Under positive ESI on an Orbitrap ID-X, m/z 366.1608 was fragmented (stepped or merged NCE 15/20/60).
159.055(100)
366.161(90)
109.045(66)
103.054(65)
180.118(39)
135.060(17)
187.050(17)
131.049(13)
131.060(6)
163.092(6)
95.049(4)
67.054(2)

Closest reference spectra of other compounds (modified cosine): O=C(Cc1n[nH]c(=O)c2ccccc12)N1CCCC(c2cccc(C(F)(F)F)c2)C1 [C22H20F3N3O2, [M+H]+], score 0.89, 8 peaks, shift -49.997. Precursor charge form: [M+H]+. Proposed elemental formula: C21H20FN3O2. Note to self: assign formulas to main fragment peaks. 159.055 C9H7N2O+; 109.045 C7H6F+; 103.054 C8H7+. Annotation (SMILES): O=C(Cc1n[nH]c(=O)c2ccccc12)N1CCCC1Cc1ccc(F)cc1.
